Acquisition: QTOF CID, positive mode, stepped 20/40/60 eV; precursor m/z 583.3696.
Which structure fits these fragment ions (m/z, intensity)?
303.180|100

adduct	[2M+Na]+
neutral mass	280.1899
formula	C14H24N4O2
fragments	303.180 C14H24N4NaO2+
